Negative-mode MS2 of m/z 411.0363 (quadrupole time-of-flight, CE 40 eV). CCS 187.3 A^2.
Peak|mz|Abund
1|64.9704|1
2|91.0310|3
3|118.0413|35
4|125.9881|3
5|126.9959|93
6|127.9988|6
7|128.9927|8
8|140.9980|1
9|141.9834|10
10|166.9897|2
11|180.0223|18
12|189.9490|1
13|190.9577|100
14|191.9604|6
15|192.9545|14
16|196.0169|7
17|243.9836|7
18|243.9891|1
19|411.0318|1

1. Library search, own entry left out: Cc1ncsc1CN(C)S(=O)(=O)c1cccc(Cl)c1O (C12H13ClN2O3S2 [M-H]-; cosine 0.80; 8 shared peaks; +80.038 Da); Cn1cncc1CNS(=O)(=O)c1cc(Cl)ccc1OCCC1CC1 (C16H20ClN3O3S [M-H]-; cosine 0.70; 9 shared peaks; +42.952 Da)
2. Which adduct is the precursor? [M-H]-
3. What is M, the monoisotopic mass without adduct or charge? 412.0431
4. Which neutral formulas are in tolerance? C16H14ClF5N2OS (+0.1 ppm), C16H17ClN4O3S2 (+1.3 ppm), C10H19ClF2N4O5S2 (-4.3 ppm), C14H10F2N6O5S (+8.3 ppm); 288 CHNOPSFCl formulas within 10 ppm
5. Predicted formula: C16H17ClN4O3S2
6. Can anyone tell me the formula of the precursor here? C16H16ClN4O3S2-
7. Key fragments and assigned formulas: 190.9577 C6H4ClO3S-, 126.9959 C6H4ClO-, 118.0413 C6H4N3-
8. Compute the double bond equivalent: 10
9. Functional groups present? phenol; sulfonamide; thioether; benzene ring; pyridine; aryl chloride
10. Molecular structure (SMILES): CSCCC(NS(=O)(=O)c1cccc(Cl)c1O)c1nnc2ccccn12
